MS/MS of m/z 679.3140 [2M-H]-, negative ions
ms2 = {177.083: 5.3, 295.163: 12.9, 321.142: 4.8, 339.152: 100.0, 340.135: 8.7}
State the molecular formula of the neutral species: C17H22F2N2O3. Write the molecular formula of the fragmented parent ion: C34H43F4N4O6-. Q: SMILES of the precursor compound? CC(C)(CC(=O)O)CC(=O)NC1CCN(c2ccc(F)cc2F)C1. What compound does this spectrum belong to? 4-{[1-(2,4-difluorophenyl)pyrrolidin-3-yl]carbamoyl}-3,3-dimethylbutanoic acid. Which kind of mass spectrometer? Bruker timsTOF Pro 2. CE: stepped 20/40/60 eV. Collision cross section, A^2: 249.3.
